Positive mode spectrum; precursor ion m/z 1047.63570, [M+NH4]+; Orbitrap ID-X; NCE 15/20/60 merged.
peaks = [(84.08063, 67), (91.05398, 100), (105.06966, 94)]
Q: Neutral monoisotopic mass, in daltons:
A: 1029.6025
Q: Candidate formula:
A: C56H87NO16
Q: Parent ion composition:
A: C56H91N2O16+
Q: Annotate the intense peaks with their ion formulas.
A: 84.08063 C5H10N+
Q: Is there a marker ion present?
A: 84.08063 = tetrahydropyridinium (piperidine type)
Q: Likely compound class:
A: Phenylpropanoids and polyketides / Macrolide lactams
Q: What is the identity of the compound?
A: Temsirolimus
Q: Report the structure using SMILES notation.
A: C1=CC=C(C)C(OC)CC2CCC(C)C(O)(O2)C(=O)C(=O)N2CCCCC2C(=O)OC(C(C)CC2CCC(OC(=O)C(C)(CO)CO)C(OC)C2)CC(=O)C(C)C=C(C)C(O)C(OC)C(=O)C(C)CC(C)C=C1
